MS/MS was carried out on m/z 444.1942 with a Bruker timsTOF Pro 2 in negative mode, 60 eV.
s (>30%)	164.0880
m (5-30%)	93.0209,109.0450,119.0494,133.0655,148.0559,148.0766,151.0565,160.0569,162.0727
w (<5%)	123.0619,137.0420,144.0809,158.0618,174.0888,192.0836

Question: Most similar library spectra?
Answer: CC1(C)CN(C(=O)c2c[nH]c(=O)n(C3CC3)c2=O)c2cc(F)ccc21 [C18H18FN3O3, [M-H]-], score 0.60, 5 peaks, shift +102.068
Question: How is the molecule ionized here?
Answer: [M+HCOO]-
Question: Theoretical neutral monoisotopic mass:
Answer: 399.1958
Question: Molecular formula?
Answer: C22H26FN3O3
Question: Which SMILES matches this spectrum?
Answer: c1(CNC(=O)N2CCOC(c3ccc(F)c(C)c3)C2)ccnc(OCC2CC2)c1
